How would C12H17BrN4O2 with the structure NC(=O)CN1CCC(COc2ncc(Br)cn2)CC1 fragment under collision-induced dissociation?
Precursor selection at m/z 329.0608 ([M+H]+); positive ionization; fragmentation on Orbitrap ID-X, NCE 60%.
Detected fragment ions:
ms2 = [(44.0493, 3, "C2H6N+"), (59.0601, 4, "C2H7N2+"), (69.0696, 8, "C5H9+"), (82.0648, 6, "C5H8N+"), (87.0550, 10, "C3H7N2O+"), (98.0961, 6, "C6H12N+"), (110.0962, 39, "C7H12N+"), (155.1178, 100, "C8H15N2O+")]
